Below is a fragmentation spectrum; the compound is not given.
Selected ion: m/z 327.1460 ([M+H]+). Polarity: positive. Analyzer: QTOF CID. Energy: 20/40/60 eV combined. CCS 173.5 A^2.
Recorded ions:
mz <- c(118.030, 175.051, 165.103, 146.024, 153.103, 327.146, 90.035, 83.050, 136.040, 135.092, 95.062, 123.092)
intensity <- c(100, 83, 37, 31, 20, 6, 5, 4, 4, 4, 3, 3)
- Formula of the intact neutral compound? C17H18N4O3
- Functional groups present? amide, pyridine, furan, pyrazole
- In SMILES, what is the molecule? Cn1nccc1C1OCCC1CNC(=O)c1nccc2occc12
